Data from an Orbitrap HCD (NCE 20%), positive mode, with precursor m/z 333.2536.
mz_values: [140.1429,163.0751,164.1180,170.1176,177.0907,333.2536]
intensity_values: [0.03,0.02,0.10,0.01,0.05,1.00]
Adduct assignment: [M+H]+
Suggest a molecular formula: C20H32N2O2
Structure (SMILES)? CCCCOc1ccc(C(=O)NCC2CCN(C(C)C)CC2)cc1
